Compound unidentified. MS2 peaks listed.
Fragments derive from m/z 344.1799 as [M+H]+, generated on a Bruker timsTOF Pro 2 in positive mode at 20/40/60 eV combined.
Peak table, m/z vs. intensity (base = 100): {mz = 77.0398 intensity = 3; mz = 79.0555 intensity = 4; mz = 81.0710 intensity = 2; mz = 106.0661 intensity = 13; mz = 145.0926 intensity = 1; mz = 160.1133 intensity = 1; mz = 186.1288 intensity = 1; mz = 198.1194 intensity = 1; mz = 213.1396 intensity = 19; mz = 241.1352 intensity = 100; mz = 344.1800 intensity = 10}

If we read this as [M+H]+, the neutral should be 344.1799 - 1.0073 = 343.1726 Da.
Accurate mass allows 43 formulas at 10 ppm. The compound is C19H25N3OS (+2.3 ppm, 9 rings plus double bonds).
What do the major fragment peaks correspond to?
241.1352 C15H17N2O+, loss of C4H9NS
213.1396 C14H17N2+, loss of C5H9NOS
106.0661 C7H8N+, loss of C12H18N2OS
79.0555 C6H7+, loss of C13H19N3OS
77.0398 C6H5+, loss of C13H21N3OS; phenyl
The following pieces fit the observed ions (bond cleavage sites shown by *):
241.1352 *C(=O)c1ccc(C)c(NC2CCCC(C#N)C2)c1
213.1396 *c1ccc(C)c(NC2CCCC(C#N)C2)c1
106.0661 *C1CCCC(C#N)C1
79.0555 *C1CCCC(*)C1
Hence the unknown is S1CCN(C(=O)c2ccc(C)c(NC3CCCC(C#N)C3)c2)CC1, corresponding to C19H25N3OS.
